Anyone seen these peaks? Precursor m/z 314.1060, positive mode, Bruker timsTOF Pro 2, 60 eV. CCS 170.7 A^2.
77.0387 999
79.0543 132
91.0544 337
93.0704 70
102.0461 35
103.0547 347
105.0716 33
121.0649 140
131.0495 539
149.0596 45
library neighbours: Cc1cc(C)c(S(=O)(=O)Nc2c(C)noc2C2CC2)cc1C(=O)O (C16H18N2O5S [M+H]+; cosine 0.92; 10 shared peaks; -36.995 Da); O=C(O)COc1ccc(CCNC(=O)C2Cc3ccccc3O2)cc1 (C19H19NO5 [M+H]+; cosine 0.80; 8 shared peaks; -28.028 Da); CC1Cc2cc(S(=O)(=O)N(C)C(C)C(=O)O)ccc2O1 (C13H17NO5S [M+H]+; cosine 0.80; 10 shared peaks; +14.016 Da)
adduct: [M+H]+
neutral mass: 313.0984
formula: C14H19NO5S
fragments: 131.0495 C9H7O+; 121.0649 C8H9O+; 103.0547 C8H7+; 91.0544 C7H7+; 77.0387 C6H5+
smiles: CCC1(O)CN(S(=O)(=O)c2cc(C(=O)O)c(C)cc2C)C1
name: 5-[(3-ethyl-3-hydroxyazetidin-1-yl)sulfonyl]-2,4-dimethylbenzoic acid
